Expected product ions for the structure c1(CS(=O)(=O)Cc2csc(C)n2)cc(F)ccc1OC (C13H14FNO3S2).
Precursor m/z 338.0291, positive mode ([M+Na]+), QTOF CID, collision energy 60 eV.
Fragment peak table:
82.065 5
83.030 9 C5H4F+
89.039 15 C7H5+
91.053 5 C7H7+
109.045 100 C7H6F+
112.023 2
117.055 5
119.049 3 C8H7O+
128.057 3
157.067 3 C8H13OS+
165.075 6
184.073 5
184.076 10
Collision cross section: 173.8
